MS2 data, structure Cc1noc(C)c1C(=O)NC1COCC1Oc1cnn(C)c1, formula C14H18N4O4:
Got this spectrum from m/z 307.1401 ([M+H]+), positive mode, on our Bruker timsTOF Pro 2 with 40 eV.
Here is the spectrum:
m/z|rel. int.|ion
82.028|100.0|C4H4NO+
94.064|3.4|
99.055|12.7|C4H7N2O+
111.055|10.0|C5H7N2O+
123.055|4.9|C6H7N2O+
124.040|62.9|C6H6NO2+
137.071|4.0|C7H9N2O+
193.097|16.4|C10H13N2O2+
CCS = 171.4
